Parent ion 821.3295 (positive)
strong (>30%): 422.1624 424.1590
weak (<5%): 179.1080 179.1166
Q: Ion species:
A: [2M+Na]+
Q: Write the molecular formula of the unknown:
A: C22H26ClN3O2
Q: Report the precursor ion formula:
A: C44H52Cl2N6NaO4+
Q: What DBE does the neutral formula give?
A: 11
Q: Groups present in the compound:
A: amide; urea; benzene ring; piperazine; aryl chloride
Q: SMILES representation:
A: CC(C)C(=O)N1CCN(C(=O)NC(c2ccccc2)c2ccc(Cl)cc2)CC1
Q: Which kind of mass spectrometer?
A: Bruker timsTOF Pro 2
Q: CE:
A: 60 eV
Q: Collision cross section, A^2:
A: 284.8
